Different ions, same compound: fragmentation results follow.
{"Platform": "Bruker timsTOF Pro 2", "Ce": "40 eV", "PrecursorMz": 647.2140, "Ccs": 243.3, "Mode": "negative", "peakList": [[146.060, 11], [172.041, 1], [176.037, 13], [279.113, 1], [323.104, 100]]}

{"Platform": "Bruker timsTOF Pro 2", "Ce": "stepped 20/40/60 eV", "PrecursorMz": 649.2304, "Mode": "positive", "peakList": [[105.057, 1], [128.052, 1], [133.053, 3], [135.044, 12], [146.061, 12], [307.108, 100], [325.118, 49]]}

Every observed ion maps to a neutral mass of 324.1106 from 647.2140 as [2M-H]-; 324.1116 from 649.2304 as [2M+H]+.
{"formula": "C18H16N2O4", "fragments": "from the [2M-H]- precursor, 323.104 C18H15N2O4-, 146.060 C9H8NO-", "smiles": "O=C1CC(C(=O)NCc2ccc(C(=O)O)cc2)c2ccccc2N1"}
